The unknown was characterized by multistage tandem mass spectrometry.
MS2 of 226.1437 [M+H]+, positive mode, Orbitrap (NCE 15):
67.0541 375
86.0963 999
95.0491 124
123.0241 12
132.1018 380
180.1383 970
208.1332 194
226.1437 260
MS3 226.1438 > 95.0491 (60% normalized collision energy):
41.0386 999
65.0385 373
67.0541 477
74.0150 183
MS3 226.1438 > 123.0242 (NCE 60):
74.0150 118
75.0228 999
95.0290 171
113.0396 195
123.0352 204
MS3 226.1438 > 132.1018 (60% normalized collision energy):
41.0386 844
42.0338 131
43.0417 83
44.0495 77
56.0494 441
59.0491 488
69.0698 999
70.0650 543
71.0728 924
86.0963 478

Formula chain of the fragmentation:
C12H20NO3+ -(C6H13NO2)-> C6H7O+
C12H20NO3+ -(C6H6O)-> C6H14NO2+
Identify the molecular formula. C12H19NO3. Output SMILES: CC(C)(C)C(NC(=O)C1CC=CC1)C(=O)O.
